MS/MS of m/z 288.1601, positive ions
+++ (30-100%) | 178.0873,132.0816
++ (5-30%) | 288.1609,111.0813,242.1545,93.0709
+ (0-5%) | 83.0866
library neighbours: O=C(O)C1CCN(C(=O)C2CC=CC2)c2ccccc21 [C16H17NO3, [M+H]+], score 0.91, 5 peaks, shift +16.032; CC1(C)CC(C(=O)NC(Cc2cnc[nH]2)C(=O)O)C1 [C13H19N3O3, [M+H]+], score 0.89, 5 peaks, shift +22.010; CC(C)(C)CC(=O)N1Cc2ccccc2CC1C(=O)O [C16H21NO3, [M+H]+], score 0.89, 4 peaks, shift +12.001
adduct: [M+H]+
neutral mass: 287.1521
candidate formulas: C8H23FN5O3P (+2.0 ppm), C17H21NO3 (+2.4 ppm), C12H22ClN5O (+5.3 ppm); 16 CHNOPSFCl formulas within 10 ppm
formula: C17H21NO3
neutral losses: CH2O2 (formic acid (or H2O + CO)) to 242.1545
groups: carboxylic acid; amide; benzene ring
smiles: O=C(O)C1CCN(C(=O)CCC2CCC2)c2ccccc21
instrument: Bruker timsTOF Pro 2
collision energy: 20 eV
ccs: 167.0
